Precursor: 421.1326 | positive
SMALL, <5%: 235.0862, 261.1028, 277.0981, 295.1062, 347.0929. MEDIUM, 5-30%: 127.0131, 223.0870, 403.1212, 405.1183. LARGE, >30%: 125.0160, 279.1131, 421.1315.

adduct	[M+H]+
formula	C24H21ClN2O3
neutral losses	H2O (water) to 403.1212
smiles	O=c1c2ccccc2c(-c2ccccc2)nn1CC(O)COCc1ccccc1Cl
instrument	Bruker timsTOF Pro 2
collision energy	20 eV
ccs	194.2
